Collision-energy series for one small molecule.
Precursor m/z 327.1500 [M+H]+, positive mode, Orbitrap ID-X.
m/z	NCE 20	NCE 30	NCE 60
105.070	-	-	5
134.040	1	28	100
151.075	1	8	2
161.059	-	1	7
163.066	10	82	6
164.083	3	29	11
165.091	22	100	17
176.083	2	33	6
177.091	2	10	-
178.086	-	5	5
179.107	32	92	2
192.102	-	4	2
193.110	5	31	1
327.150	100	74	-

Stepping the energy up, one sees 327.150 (C19H20FN2O2+) lose its lead to 134.040 (C8H5FN+).
fragments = 193.110 C11H15NO2+; 179.107 C11H15O2+; 177.091 C11H13O2+; 176.083 C11H12O2+; 165.091 C10H13O2+; 164.083 C10H12O2+; 163.066 C9H8FN2+; 134.040 C8H5FN+
formula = C19H19FN2O2
smiles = COc1cc2c(cc1OC)CN(Cc1ccc(C#N)cc1F)CC2
